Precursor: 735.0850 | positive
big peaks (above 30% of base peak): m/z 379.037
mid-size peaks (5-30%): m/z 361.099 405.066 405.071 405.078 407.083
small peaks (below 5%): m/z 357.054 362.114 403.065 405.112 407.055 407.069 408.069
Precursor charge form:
[2M+Na]+
Deduce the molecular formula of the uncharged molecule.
C12H15F3N2O3S2
Instrument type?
Bruker timsTOF Pro 2
Collision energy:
20 eV
CCS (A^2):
256.2
